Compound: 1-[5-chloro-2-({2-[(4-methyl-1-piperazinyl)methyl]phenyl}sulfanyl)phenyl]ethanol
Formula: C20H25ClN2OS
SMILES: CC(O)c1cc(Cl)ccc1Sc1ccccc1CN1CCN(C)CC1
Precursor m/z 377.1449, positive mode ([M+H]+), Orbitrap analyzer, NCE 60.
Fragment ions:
strong (>30%): 245.018 [C14H10ClS+] 197.041
medium (5-30%): 231.004 [C13H8ClS+]
